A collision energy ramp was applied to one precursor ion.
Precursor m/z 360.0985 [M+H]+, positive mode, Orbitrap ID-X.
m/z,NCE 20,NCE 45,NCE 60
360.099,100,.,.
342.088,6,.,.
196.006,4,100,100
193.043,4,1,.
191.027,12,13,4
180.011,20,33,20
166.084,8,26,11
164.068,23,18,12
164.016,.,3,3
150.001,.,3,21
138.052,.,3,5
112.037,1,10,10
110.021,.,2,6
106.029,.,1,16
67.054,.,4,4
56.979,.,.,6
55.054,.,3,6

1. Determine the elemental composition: C15H16F3N3O2S
2. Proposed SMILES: c1(-c2ccoc2)nc(C(=O)NCC2CCN(CC(F)(F)F)C2)cs1
